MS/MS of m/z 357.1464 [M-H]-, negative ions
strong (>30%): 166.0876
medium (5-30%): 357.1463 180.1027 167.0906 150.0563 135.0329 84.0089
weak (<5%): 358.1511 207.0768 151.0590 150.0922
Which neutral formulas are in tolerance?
C19H22N2O5 (+2.2 ppm), C17H27O6P (-2.4 ppm), C18H27ClO5 (-2.9 ppm); 73 CHNOPSFCl formulas within 10 ppm
State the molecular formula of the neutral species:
C19H22N2O5
Substructures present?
ester; amide; imide; methoxy; benzene ring
Predicted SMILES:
COC(=O)c1ccc(NC(=O)CN2C(=O)CC3(CCCCC3)C2=O)cc1
Name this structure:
methyl 4-(2-{1,3-dioxo-2-azaspiro[4.5]decan-2-yl}acetamido)benzoate
Instrument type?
Bruker timsTOF Pro 2
Which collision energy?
40 eV
Collision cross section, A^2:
192.8
